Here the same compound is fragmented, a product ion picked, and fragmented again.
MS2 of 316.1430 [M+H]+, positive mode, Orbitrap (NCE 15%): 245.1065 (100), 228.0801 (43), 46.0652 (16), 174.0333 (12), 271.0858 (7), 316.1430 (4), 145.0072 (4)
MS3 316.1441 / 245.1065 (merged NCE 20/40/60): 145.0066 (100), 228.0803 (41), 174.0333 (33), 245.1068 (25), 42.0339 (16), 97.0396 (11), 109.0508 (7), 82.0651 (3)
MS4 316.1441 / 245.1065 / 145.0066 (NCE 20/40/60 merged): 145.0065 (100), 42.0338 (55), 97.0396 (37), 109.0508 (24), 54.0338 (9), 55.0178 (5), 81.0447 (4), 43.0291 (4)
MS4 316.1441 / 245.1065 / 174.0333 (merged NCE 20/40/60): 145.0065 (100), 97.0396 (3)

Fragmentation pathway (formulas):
C12H22N5O3S+, minus C3H5NO gives C9H17N4O2S+, minus C5H12N2 gives C4H5N2O2S+
C12H22N5O3S+, minus C3H5NO gives C9H17N4O2S+, minus C4H9N gives C5H8N3O2S+
1. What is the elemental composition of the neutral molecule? C12H21N5O3S
2. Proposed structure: CCNC(=O)NC1CCN(S(=O)(=O)c2cnn(C)c2)CC1
